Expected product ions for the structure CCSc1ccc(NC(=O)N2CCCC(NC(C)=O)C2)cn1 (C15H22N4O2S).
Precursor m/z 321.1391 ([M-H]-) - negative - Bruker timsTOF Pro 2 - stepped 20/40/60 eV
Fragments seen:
Strong, > 30 %:
141.1036 [C7H13N2O-]	321.1399 [C15H21N4O2S-]
Medium, 5–30 %:
139.0880 [C7H11N2O-]	150.9970 [C6H3N2OS-]
Weak, ≤ 5 %:
248.0868 [C12H14N3OS-]
